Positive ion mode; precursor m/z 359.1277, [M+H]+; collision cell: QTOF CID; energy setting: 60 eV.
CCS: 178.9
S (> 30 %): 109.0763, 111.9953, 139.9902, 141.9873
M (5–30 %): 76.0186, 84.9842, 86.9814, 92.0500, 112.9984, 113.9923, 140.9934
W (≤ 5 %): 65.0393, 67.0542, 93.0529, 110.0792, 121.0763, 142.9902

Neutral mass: 358.1197. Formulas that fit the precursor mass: C18H19ClN4O2 (+2.2 ppm), C14H17F3N6S (+4.7 ppm), C23H19ClN2 (-9.1 ppm), C11H24FN4O4PS (-10.0 ppm); 97 CHNOPSFCl formulas within 10 ppm. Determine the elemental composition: C18H19ClN4O2. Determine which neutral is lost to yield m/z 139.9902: C12H17N3O. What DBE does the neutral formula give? 11. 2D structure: Cc1ccc(NC(=O)C2CCCN(C(=O)c3ccncc3Cl)C2)nc1.
